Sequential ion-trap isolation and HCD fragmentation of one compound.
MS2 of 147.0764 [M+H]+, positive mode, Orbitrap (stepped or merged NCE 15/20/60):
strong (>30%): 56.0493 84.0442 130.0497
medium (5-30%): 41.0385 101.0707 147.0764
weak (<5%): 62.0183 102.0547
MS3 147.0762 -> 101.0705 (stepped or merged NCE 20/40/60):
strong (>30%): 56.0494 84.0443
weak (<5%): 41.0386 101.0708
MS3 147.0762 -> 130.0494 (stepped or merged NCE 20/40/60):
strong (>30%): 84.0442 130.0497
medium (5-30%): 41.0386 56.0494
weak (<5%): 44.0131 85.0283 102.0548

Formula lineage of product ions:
C5H11N2O3+ -(CH2O2)-> C4H9N2O+
C5H11N2O3+ -(H3N)-> C5H8NO3+
1. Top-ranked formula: C5H10N2O3
2. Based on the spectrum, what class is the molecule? Organic acids and derivatives > Carboxylic acids and derivatives > Amino acids, peptides, and analogues
3. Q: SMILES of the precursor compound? NC(=O)CCC(N)C(=O)O
4. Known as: D-glutamine
